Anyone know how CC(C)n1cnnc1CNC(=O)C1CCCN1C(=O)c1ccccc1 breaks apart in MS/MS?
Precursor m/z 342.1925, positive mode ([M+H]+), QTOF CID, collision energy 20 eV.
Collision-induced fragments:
105.0339	11	C7H5O+
141.1126	4	C6H13N4+
153.0673	5	C7H9N2O2+
174.0924	80	C11H12NO+
202.0868	49	C12H12NO2+
324.1828	18	C18H22N5O+
342.1922	100	C18H24N5O2+
Collision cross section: 181.9
